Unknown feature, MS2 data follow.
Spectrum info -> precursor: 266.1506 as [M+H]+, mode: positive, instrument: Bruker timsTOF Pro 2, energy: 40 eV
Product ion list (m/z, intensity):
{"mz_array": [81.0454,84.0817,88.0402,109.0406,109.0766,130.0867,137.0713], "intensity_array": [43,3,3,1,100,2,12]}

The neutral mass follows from [M+H]+ as 266.1506 - 1.0073 = 265.1433 Da.
There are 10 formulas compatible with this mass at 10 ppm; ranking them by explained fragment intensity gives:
C13H19N3O3 +2.6 ppm, 100%
C11H24NO4P -3.7 ppm, 100%
C11H16FN7 -6.8 ppm, 97%
Candidate C13H19N3O3 preferred (+2.6 ppm, RDBE 6); candidates such as C11H24NO4P achieve the same coverage only with more heteroatom kinds.
Diagnostic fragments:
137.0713 C7H9N2O+, loss of C6H11NO2
109.0766 C6H9N2+, loss of C7H11NO3
81.0454 C4H5N2+, loss of C9H15NO3
Structural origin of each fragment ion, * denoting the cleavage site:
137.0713 *C(=O)Cc1ccn(CC)n1
109.0766 *Cc1ccn(CC)n1
Everything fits CCn1ccc(CC(=O)N(CC(=O)O)C2CCC2)n1, a C13H19N3O3 molecule.
